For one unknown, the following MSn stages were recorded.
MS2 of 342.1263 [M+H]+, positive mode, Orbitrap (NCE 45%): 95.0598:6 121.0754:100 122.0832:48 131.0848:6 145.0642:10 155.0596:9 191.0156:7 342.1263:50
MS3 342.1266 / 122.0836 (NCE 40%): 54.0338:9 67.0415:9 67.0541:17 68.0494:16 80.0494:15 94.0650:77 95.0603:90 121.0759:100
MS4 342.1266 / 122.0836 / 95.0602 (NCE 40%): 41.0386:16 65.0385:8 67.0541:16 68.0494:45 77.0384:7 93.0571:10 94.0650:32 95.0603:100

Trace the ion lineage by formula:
C18H20N3O2S+, minus C11H10NO2S gives C7H10N2+, minus C2H3 gives C5H7N2+
1. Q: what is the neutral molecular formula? C18H19N3O2S
2. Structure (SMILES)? Cc1cnn(CC2CN(S(=O)(=O)c3cccc4ccccc34)C2)c1
